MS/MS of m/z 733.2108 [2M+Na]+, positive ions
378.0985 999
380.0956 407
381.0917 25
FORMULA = C16H19ClFN3O3
INSTRUMENT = Bruker timsTOF Pro 2
COLLISION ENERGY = stepped 20/40/60 eV
CCS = 255.5
